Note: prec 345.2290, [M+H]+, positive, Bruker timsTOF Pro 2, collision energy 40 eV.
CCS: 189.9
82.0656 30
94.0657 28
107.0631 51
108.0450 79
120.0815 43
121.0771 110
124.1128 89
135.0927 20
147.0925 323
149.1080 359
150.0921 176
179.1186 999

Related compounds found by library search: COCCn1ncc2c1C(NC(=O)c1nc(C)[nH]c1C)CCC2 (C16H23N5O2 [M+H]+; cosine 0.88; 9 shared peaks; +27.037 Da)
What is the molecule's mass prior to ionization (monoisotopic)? 344.2212
Which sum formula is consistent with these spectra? C19H28N4O2
Assign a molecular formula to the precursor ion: C19H29N4O2+
Interpreted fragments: 179.1186 C10H15N2O+; 149.1080 C9H13N2+; 147.0925 C9H11N2+
Structure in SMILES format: COCCn1ncc2c1C(NC(=O)c1ccn(C(C)C)c1C)CCC2
So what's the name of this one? N-[1-(2-methoxyethyl)-4,5,6,7-tetrahydro-1H-indazol-7-yl]-2-methyl-1-(propan-2-yl)-1H-pyrrole-3-carboxamide
